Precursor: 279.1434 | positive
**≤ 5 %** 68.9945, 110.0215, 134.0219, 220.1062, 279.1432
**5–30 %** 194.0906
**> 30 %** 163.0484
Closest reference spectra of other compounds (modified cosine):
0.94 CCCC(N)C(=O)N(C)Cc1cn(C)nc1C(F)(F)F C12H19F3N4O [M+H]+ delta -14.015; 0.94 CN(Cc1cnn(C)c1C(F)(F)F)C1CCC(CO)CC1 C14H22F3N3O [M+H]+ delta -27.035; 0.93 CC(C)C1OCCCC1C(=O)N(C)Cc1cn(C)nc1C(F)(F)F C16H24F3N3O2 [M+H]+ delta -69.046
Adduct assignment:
[M+H]+
Elemental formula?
C11H17F3N4O
Annotated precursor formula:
C11H18F3N4O+
Neutral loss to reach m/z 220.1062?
C2H5NO
Present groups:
amide; primary amine; pyrazole; trifluoromethyl
Output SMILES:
CCC(N)C(=O)N(C)Cc1cn(C)nc1C(F)(F)F
Which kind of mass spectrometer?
Bruker timsTOF Pro 2
Which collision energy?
stepped 20/40/60 eV
CCS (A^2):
158.6
